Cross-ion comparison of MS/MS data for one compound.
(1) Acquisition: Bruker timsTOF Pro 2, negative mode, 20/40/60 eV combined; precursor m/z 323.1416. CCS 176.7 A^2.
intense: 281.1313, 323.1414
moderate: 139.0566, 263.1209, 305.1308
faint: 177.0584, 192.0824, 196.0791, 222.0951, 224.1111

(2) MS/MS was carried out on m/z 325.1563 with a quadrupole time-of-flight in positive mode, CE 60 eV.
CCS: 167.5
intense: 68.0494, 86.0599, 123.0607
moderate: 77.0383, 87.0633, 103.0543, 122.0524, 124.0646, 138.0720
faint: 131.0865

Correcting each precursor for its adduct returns 324.1489 from 323.1416 as [M-H]-; 324.1490 from 325.1563 as [M+H]+.
Formula	C16H21FN2O4
Fragments	from the [M+H]+ precursor, 123.0607 C8H8F+, 103.0543 C8H7+, 86.0599 C4H8NO+, 77.0383 C6H5+, 68.0494 C4H6N+
Name	(2R,4R)-1-acetyl-N-{[4-fluoro-3-(methoxymethyl)phenyl]methyl}-4-hydroxypyrrolidine-2-carboxamide
Smiles	O=C(NCc1ccc(F)c(COC)c1)C1CC(O)CN1C(C)=O
